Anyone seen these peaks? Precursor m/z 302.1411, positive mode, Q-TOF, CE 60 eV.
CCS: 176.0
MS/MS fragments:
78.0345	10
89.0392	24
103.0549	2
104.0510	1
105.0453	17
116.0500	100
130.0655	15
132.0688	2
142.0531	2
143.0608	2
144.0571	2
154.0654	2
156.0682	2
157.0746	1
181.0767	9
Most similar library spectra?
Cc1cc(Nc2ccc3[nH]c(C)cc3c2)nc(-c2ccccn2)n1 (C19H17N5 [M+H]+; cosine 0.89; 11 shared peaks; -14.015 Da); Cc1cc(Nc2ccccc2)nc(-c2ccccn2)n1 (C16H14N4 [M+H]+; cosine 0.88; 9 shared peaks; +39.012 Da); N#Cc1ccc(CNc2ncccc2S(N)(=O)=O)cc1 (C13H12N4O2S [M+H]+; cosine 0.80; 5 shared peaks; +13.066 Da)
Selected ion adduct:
[M+H]+
Write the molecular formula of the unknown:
C18H15N5
What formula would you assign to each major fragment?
116.0500 C8H6N+; 78.0345 C5H4N+
Which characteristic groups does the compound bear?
aniline nitrogen, benzene ring, pyridine, indole, pyrimidine
Structure, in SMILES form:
Cc1cc(Nc2ccc3[nH]ccc3c2)nc(-c2ccccn2)n1
